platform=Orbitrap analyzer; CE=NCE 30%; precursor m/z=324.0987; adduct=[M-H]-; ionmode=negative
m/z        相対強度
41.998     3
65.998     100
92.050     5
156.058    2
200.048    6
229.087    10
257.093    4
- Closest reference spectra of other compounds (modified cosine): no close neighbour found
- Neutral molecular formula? C17H15N3O4
- Precursor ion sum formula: C17H14N3O4-
- Can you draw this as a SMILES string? C(=O)(CC#N)NN=Cc1ccc(-c2ccc(C(=O)OCC)cc2)o1
- So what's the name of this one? ethyl 4-(5-{(E)-[2-(cyanoacetyl)hydrazinylidene]methyl}furan-2-yl)benzoate
